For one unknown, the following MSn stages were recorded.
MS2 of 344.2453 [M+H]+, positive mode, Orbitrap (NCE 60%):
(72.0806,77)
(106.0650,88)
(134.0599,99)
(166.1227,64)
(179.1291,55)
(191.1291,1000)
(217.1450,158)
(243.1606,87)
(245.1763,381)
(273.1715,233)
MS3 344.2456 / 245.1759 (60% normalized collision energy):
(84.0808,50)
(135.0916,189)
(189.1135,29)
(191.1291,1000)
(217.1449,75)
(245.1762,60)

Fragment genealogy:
C19H30N5O+, minus C5H9NO gives C14H21N4+
FORMULA: C19H29N5O
SMILES: O=C(C1CCN(c2cc(N3CCCCC3)ncn2)CC1)N1CCCC1
